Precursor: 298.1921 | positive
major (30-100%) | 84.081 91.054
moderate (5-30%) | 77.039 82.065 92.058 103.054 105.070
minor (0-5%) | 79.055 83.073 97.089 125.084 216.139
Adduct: [M+H]+
If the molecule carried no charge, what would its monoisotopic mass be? 297.1841
Assigned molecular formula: C18H23N3O
Product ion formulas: 105.070 C8H9+, 91.054 C7H7+, 84.081 C5H10N+
Propose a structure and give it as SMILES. Cc1nccn1CC1CCCN1C(=O)CCc1ccccc1
Putative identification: 1-{2-[(2-methyl-1H-imidazol-1-yl)methyl]pyrrolidin-1-yl}-3-phenylpropan-1-one
Which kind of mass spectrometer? Bruker timsTOF Pro 2
Collision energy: 60 eV
CCS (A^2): 162.7
